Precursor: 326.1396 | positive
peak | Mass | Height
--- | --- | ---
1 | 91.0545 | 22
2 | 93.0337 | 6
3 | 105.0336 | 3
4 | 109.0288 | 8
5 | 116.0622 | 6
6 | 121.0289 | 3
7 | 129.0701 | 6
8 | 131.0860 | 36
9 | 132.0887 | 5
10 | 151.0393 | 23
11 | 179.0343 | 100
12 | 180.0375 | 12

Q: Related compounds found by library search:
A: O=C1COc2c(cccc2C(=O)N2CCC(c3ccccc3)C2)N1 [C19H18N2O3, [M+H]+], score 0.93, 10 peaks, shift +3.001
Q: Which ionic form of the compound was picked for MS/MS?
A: [M+H]+
Q: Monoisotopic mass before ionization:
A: 325.1314
Q: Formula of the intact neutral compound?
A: C19H19NO4
Q: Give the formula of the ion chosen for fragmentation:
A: C19H20NO4+
Q: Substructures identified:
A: carboxylic acid; amide; benzene ring
Q: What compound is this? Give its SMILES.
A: CC1Cc2ccccc2CN1C(=O)c1cccc(OCC(=O)O)c1
Q: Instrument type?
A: Bruker timsTOF Pro 2
Q: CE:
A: 40 eV
Q: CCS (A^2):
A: 177.9
